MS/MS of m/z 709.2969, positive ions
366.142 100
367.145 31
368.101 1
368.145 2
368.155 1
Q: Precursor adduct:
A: [2M+Na]+
Q: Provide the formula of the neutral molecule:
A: C18H21N3O4
Q: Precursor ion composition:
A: C36H42N6NaO8+
Q: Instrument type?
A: Bruker timsTOF Pro 2
Q: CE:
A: 40 eV
Q: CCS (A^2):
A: 256.6
